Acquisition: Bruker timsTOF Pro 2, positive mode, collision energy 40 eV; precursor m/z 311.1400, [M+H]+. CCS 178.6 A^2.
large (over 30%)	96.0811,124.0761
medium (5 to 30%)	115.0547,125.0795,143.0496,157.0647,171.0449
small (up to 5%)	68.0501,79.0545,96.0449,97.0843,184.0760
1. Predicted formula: C18H18N2O3
2. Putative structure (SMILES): O=C1CC(NC(=O)c2cccc(-c3ccoc3)c2)CN1C1CC1
3. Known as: N-(1-cyclopropyl-5-oxopyrrolidin-3-yl)-3-(furan-3-yl)benzamide
